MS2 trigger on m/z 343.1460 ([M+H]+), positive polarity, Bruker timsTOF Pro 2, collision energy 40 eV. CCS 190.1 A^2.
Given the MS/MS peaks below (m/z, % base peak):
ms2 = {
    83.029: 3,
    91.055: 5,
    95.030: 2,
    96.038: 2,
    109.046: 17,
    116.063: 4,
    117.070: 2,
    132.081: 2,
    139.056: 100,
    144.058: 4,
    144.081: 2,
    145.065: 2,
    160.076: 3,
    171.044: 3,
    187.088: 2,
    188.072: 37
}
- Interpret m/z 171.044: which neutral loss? C8H13FN2O
- Which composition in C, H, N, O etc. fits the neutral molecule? C19H19FN2O3
- What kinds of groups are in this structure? amide; lactam; methoxy; benzene ring; aryl fluoride
- Compound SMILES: COc1cc(F)cc(CNC(=O)c2ccc3c(c2)CCCC(=O)N3)c1
